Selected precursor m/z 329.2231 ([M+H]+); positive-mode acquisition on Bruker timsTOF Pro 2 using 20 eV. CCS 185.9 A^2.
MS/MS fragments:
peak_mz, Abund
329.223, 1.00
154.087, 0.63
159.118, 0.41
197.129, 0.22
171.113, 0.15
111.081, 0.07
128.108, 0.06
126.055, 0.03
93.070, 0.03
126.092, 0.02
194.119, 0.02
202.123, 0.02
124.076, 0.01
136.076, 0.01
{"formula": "C20H28N2O2", "smiles": "O=C(NC(C)C1CC1c1cccc(C)c1)N1CCC2(CCOC2)C1"}
